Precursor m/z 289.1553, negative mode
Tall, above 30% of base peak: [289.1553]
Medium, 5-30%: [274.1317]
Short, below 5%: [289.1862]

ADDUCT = [M-H]-
FORMULA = C16H22N2O3
FRAGMENTS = 274.1317 C15H18N2O3-
GROUPS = amide; methoxy; pyridine
SMILES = COc1c[nH]c(C(=O)NC2CC2C2CCCCC2)cc1=O
INSTRUMENT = Orbitrap ID-X
COLLISION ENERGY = NCE 20
